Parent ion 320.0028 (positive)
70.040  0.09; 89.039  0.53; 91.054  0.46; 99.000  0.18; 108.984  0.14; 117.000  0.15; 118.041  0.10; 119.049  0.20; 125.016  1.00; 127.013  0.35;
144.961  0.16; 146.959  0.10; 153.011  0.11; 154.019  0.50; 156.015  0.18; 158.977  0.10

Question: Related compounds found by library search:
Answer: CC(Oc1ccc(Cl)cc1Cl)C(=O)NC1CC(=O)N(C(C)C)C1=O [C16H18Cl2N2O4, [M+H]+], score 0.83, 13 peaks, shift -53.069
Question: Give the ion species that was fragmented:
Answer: [M+H]+
Question: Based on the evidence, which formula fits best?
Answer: C11H11Cl2N3O2S
Question: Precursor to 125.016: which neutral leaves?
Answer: C4H6ClN3O2S
Question: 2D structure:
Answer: CS(=O)c1nncn1CCOc1cc(Cl)cc(Cl)c1
Question: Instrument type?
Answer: Bruker timsTOF Pro 2
Question: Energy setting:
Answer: 60 eV
Question: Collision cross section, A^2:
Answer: 166.6
